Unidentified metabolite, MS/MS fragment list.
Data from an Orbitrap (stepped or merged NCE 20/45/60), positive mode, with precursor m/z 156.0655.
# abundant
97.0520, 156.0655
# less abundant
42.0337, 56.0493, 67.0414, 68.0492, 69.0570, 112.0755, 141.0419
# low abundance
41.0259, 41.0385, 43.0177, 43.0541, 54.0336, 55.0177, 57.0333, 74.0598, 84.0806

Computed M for [M+H]+: 156.0655 - 1.0073 = 155.0582
5 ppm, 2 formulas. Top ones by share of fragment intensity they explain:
C7H9NO3 -0.1 ppm, 100%
C5H11F2NS +1.3 ppm, 35%
Only C7H9NO3 explains m/z 97.0520, assigning it to C5H7NO+; C5H11F2NS does not.
Fragment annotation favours C7H9NO3, with a -0.1 ppm error and RDBE of 4.
Going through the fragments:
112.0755 C6H10NO+, loss of carbon dioxide (CO2)
97.0520 C5H7NO+, loss of C2H3O2
68.0492 C4H6N+, loss of C3H4O3
67.0414 C4H5N+, loss of C3H5O3
56.0493 C3H6N+, loss of C4H4O3
Each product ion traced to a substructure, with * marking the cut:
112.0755 *c1oc(CC)nc1C
This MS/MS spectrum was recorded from CCc1nc(C)c(C(=O)O)o1, which has the formula C7H9NO3.
